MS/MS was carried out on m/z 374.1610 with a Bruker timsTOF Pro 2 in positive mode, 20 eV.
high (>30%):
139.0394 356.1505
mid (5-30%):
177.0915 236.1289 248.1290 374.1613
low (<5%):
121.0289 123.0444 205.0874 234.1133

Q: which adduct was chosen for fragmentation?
[M+H]+
Monoisotopic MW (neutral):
373.1525
MS2 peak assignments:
356.1505 C20H22NO5+; 236.1289 C13H18NO3+; 139.0394 C7H7O3+
Identify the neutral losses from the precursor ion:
H2O (water) to 356.1505
What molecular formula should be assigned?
C20H23NO6
Structure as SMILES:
Cc1oc(CN(C)C(=O)C2COc3c(cccc3OCC)C2)cc1C(=O)O
